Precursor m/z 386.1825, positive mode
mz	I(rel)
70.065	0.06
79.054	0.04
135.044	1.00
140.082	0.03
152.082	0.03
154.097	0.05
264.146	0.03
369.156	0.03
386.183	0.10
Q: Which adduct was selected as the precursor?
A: [M+H]+
Q: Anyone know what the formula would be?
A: C19H23N5O4
Q: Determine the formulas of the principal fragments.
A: 154.097 C7H12N3O+, 152.082 C7H10N3O+, 135.044 C8H7O2+, 79.054 C6H7+, 70.065 C4H8N+
Q: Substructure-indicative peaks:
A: 135.044 = methylenedioxybenzyl or methoxybenzoyl; 70.065 = pyrrolinium (proline/pyrrolidine immonium)
Q: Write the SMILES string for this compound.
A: CN(C)c1cncc(OC2CCN(C(=O)NCc3ccc4c(c3)OCO4)C2)n1
Q: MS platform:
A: Orbitrap ID-X
Q: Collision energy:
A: merged NCE 20/30/60
